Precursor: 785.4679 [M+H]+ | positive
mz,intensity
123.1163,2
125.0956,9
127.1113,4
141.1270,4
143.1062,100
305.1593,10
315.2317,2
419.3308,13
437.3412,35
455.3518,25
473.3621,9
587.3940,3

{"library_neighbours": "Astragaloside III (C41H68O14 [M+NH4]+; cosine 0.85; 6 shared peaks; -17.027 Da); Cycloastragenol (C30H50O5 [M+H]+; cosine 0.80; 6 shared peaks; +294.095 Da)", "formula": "C41H68O14", "rdbe": "8", "class": "Lipids and lipid-like molecules > Steroids and steroid derivatives", "name": "Isoastragaloside IV", "smiles": "CC(C)(OC1OC(CO)C(O)C(O)C1O)C1CCC(C)(C2C(O)CC3(C)C4CC(O)C5C(C)(C)C(OC6OCC(O)C(O)C6O)CCC56CC46CCC23C)O1", "instrument": "Orbitrap ID-X", "collision_energy": "NCE 15%"}
